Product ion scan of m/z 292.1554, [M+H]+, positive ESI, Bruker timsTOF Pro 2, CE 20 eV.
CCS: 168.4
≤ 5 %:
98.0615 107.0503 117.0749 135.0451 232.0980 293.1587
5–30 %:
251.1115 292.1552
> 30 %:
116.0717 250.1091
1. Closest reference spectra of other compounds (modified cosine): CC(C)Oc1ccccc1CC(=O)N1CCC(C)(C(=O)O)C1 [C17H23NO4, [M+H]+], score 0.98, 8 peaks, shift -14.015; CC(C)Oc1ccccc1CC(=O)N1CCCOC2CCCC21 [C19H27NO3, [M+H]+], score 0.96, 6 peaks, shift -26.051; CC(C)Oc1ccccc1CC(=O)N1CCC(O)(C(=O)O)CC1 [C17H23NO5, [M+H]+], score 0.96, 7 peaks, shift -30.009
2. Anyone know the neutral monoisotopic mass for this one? 291.1471
3. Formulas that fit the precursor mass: C17H17N5 (-0.9 ppm), C16H21NO4 (+3.7 ppm), C14H23F2NOS (+4.4 ppm), C11H21F4NO3 (+8.1 ppm), C11H19F2N5O2 (-8.8 ppm); 18 CHNOPSFCl formulas within 10 ppm
4. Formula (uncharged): C16H21NO4
5. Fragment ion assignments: 250.1091 C13H16NO4+, 116.0717 C5H10NO2+, 98.0615 C5H8NO+
6. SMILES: c1(CC(=O)N2CCC(C(=O)O)C2)ccccc1OC(C)C
